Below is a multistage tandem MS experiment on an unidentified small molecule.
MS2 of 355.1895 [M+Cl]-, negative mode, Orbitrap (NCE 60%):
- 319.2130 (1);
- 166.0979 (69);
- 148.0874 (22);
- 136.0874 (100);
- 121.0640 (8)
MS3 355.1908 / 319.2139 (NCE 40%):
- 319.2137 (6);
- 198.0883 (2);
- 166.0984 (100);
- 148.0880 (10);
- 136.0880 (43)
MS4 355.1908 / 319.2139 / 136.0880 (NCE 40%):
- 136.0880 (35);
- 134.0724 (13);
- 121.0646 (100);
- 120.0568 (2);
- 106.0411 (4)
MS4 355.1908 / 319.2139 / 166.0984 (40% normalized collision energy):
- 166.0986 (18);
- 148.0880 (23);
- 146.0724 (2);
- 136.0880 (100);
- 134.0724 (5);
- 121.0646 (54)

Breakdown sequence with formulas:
C17H28ClN4O2-, minus ClH gives C17H27N4O2-, minus C10H17NO2 gives C7H10N3-
C17H28ClN4O2-, minus ClH gives C17H27N4O2-, minus C9H15NO gives C8H12N3O-
1. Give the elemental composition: C17H28N4O2
2. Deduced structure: O=C(Cc1nc(C2CCOCC2)n[nH]1)NCCCC1CCCC1
